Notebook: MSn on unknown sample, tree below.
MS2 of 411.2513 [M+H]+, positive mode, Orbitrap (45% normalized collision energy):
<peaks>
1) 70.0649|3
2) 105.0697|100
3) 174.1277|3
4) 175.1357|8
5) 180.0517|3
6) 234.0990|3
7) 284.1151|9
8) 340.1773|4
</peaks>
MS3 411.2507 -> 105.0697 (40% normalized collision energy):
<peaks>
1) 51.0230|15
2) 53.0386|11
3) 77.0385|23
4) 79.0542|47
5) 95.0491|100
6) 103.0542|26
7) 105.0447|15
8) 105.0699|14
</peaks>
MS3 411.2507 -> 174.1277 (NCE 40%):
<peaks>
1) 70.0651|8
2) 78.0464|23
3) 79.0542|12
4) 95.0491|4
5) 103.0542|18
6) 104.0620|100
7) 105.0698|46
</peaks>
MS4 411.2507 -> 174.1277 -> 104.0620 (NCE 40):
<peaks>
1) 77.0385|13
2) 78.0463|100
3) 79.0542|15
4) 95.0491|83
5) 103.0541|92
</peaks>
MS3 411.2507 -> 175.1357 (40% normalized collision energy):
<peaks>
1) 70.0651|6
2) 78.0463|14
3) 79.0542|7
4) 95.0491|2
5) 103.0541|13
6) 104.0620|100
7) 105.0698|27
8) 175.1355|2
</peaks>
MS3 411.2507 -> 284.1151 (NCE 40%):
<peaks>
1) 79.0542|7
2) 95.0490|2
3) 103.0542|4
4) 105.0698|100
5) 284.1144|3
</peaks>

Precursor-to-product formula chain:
C22H31N6O2+ -(C14H22N6O2)-> C8H9+
C22H31N6O2+ -(C10H15N5O2)-> C12H16N+ -(C4H8N)-> C8H8+
C22H31N6O2+ -(C10H14N5O2)-> C12H17N+
C22H31N6O2+ -(C8H17N)-> C14H14N5O2+
Which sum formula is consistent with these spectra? C22H30N6O2. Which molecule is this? Vesatolimod. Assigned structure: CCCCOc1nc(N)c2c(n1)N(Cc1cccc(CN3CCCC3)c1)CC(=O)N2.
